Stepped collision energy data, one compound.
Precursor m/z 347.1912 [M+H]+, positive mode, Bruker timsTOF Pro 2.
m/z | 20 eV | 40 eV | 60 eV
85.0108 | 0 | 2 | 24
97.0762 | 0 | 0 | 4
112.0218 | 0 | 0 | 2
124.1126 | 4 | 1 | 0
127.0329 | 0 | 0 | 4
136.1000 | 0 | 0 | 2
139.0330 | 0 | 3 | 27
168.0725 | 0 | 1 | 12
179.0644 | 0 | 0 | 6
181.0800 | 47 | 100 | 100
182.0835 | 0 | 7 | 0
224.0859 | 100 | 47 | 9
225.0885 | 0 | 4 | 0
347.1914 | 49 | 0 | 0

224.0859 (C10H14N3OS+) rules the low-energy spectrum, and 181.0800 (C9H13N2S+) rules the high-energy one.
- What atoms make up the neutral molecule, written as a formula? C18H26N4OS
- SMILES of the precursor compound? O=C(NCCc1csc(N2CCCC2)n1)N1CC2CC=CCC2C1
